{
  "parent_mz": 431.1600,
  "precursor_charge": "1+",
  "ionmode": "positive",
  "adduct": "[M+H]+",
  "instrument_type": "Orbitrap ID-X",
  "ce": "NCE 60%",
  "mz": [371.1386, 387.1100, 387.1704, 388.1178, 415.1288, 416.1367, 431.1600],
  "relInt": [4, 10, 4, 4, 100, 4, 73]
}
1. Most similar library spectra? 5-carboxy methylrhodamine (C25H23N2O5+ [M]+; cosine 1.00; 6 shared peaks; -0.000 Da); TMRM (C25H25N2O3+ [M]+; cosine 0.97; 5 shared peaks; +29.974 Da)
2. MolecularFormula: C25H22N2O5
3. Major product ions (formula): 416.1367 C24H20N2O5+, 415.1288 C24H19N2O5+, 388.1178 C23H18NO5+, 387.1704 C24H23N2O3+, 387.1100 C23H17NO5+, 371.1386 C23H19N2O3+
4. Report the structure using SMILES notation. CN(C)c1ccc2c(c1)Oc1cc(N(C)C)ccc1C21OC(=O)c2cc(C(=O)O)ccc21
